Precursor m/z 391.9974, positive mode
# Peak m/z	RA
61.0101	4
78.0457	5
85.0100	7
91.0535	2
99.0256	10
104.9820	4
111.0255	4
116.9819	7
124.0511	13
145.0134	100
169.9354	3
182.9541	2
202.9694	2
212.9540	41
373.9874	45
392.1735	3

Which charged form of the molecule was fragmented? [M+H]+
Provide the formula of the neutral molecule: C14H18BrNO3S2
Any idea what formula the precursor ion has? C14H19BrNO3S2+
From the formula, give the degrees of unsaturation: 6
Which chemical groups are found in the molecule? amide; alcohol; methoxy; thioether; benzene ring; aryl bromide
What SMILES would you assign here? COc1ccc(Br)c(C(=O)NCC2(O)CSCCSC2)c1
Title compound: 2-Bromo-N-[(6-hydroxy-1,4-dithiepan-6-yl)methyl]-5-methoxybenzamide
MS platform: Orbitrap ID-X
Collision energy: merged NCE 15/20/60
